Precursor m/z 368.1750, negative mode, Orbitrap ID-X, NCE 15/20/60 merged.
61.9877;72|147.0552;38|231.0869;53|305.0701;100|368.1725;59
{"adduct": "[M+Cl]-", "candidate_formulas": "C11H27N9OS (-1.0 ppm), C18H27N3O3 (+1.1 ppm), C16H29F2N3S (+1.7 ppm), C15H28FN3O4 (-2.4 ppm), C16H32NO4P (-3.9 ppm); 9 CHNOPSFCl formulas within 5 ppm", "formula": "C18H27N3O3", "rdbe": "7", "smiles": "Cc1cc(OCC2CCCN(C(=O)NC3CCOCC3)C2)ccn1"}
